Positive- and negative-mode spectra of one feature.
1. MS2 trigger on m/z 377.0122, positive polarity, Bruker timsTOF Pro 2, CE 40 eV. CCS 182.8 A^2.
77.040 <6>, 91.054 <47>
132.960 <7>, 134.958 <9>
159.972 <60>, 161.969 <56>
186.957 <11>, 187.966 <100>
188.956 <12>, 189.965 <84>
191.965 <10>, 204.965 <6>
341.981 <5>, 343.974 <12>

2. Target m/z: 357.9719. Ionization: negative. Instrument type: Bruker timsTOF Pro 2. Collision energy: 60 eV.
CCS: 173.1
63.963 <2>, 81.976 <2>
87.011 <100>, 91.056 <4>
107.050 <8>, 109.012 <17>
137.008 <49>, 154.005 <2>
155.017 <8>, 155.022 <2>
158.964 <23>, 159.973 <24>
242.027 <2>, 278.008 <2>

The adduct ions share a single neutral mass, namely 358.9784 from 377.0122 as [M+NH4]+; 358.9792 from 357.9719 as [M-H]-.
formula: C14H11Cl2NO4S
fragments: from the [M-H]- precursor, 159.973 C6H4Cl2N-; 155.017 C7H7O2S-; 137.008 C7H5OS-; 109.012 C6H5S-; 91.056 C7H7-
smiles: Cc1ccccc1S(=O)(=O)Nc1cc(Cl)c(Cl)c(C(=O)O)c1
